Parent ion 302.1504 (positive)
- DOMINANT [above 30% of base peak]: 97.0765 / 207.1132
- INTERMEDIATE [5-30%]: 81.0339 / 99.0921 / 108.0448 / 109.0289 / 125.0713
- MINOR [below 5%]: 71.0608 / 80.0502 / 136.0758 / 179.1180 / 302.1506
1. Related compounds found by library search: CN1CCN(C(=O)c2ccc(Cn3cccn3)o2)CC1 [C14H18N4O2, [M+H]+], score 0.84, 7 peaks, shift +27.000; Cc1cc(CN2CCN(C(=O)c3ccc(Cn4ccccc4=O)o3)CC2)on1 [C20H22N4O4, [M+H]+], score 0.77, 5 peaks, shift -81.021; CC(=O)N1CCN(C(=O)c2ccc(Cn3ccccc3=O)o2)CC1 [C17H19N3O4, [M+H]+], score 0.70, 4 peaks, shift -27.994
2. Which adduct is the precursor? [M+H]+
3. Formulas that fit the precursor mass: C16H19N3O3 (+1.6 ppm), C8H23N5O5S (+3.8 ppm), C14H16FN7 (-6.6 ppm), C8H24ClN7OS (-6.8 ppm), C11H25FNO5P (-7.7 ppm); 31 CHNOPSFCl formulas within 10 ppm
4. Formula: C16H19N3O3
5. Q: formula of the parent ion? C16H20N3O3+
6. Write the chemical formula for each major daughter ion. 207.1132 C11H15N2O2+; 125.0713 C6H9N2O+; 97.0765 C5H9N2+
7. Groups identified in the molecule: amide; secondary amine; pyridine; piperazine; furan
8. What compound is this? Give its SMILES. CC1CN(C(=O)c2ccc(Cn3ccccc3=O)o2)CCN1
9. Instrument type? Bruker timsTOF Pro 2
10. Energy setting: 20/40/60 eV combined
11. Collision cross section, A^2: 165.0
